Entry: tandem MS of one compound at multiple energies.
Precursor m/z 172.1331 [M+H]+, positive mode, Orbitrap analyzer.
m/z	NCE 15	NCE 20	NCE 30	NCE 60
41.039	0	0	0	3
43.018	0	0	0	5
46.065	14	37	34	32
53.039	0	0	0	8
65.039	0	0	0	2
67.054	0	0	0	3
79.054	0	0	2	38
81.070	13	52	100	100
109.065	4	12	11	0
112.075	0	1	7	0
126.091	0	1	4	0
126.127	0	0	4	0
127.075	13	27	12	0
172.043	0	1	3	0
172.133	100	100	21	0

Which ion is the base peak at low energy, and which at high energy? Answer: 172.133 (C9H18NO2+) and 81.070 (C6H9+), respectively.
1. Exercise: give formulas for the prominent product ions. 127.075 C7H11O2+; 109.065 C7H9O+; 81.070 C6H9+; 79.054 C6H7+; 46.065 C2H8N+
2. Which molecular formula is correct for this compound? C9H17NO2
3. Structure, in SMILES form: C1CC(C(=O)O)CC(N(C)C)C1
